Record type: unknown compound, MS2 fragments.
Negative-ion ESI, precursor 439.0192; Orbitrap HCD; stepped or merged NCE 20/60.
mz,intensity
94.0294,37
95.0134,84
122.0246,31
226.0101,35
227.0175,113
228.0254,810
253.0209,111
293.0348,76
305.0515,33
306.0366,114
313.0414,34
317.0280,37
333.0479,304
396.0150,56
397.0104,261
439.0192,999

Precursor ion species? [M-H]-
Peak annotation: 397.0104 C14H7F6N2O3S-; 396.0150 C15H8F6NO3S-; 228.0254 C8H4F6N-; 226.0101 C8H2F6N-
Molecular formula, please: C16H10F6N2O4S
How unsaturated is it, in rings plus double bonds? 10
Annotation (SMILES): O=C1COc2ccc(S(=O)(=O)Nc3cc(C(F)(F)F)cc(C(F)(F)F)c3)cc2N1
